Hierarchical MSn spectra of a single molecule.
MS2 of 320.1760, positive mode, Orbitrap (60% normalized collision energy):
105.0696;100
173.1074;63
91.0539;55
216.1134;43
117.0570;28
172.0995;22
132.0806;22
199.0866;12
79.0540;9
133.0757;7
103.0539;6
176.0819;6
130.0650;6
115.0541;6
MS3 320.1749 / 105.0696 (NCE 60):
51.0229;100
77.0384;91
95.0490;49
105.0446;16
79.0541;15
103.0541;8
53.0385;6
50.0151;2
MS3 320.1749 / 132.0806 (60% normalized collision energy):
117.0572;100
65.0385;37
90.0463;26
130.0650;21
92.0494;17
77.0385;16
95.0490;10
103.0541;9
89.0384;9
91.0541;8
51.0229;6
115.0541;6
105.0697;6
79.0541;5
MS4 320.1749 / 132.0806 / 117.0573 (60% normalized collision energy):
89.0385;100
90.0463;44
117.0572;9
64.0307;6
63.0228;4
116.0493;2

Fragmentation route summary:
C20H22N3O+, minus C12H13N3O gives C8H9+
C20H22N3O+, minus C11H12N2O gives C9H10N+, minus CH3 gives C8H7N+
- Anyone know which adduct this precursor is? [M+H]+
- Determine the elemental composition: C20H21N3O
- Structure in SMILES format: Cc1cc(C)n(-c2ccc(C(=O)NC(C)c3ccccc3)cc2)n1
